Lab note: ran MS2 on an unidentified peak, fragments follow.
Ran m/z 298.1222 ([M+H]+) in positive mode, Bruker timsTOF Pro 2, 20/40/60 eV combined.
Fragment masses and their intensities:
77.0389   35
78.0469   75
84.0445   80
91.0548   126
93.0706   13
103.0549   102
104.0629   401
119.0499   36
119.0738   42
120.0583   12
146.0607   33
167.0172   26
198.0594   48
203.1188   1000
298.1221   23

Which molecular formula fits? C13H19N3O3S. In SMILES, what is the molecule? CNS(=O)(=O)Cc1ccc(CNC(=O)N2CCC2)cc1.
